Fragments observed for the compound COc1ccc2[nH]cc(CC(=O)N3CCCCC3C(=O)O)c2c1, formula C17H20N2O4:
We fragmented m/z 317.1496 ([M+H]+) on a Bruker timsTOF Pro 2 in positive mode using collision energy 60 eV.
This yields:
strong (>30%): 145.0532 [C9H7NO+] 117.0580 [C8H7N+] 160.0768 [C10H10NO+]
medium (5-30%): 84.0814 [C5H10N+] 90.0468
weak (<5%): 89.0385 133.0655
Collision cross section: 174.8
